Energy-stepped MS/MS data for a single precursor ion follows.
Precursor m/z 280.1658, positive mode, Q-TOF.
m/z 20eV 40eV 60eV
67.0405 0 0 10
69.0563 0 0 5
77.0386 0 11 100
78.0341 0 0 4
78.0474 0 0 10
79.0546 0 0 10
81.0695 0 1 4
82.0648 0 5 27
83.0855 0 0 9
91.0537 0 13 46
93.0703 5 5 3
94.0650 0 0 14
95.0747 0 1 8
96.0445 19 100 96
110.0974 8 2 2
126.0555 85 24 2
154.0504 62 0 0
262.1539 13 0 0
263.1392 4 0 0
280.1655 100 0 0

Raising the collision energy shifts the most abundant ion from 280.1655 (C14H22N3O3+) to 77.0386 (C6H5+).
{"adduct": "[M+H]+", "fragments": "262.1539 C14H20N3O2+, 154.0504 C7H8NO3+, 126.0555 C6H8NO2+, 96.0445 C5H6NO+, 94.0650 C6H8N+, 91.0537 C7H7+, 82.0648 C5H8N+, 79.0546 C6H7+", "formula": "C14H21N3O3", "smiles": "c1(COCC(=O)NC2CC(N)C23CCC3)cc(C)on1"}
